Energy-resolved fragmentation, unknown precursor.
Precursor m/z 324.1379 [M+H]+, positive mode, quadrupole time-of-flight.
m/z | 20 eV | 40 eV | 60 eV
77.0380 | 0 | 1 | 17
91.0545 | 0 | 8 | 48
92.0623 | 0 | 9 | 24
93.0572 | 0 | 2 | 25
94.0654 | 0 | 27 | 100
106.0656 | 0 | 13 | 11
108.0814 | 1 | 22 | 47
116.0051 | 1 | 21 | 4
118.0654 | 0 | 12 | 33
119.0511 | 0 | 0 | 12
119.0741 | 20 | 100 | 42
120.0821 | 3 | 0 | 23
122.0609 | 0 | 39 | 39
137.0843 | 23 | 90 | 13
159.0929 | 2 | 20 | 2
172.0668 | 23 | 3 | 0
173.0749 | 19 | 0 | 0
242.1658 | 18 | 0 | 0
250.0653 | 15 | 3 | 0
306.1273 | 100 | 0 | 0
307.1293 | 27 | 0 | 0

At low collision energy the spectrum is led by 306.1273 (C15H20N3O2S+); at high energy, 94.0654 (C6H8N+) takes over.
{"formula": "C15H21N3O3S", "smiles": "CCC(C)n1cnc(S(=O)(=O)Nc2cc(CO)ccc2C)c1"}
